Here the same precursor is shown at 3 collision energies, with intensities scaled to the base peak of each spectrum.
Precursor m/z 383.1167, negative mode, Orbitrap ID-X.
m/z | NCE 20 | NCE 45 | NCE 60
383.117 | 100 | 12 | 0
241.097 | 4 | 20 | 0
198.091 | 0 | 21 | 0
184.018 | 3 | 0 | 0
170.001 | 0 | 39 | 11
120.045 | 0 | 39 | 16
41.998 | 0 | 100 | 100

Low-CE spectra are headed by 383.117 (C21H20ClN2O3-); high-CE spectra are headed by 41.998 (CNO-).
Q: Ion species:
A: [M-H]-
Q: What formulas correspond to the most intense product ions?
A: 198.091 C13H12NO-, 170.001 C7H5ClNO2-, 120.045 C7H6NO-, 41.998 CNO-
Q: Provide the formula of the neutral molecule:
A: C21H21ClN2O3
Q: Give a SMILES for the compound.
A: COc1cc(Cl)ccc1C(=O)N1CC2CC(NC(=O)c3ccccc3)C1C2
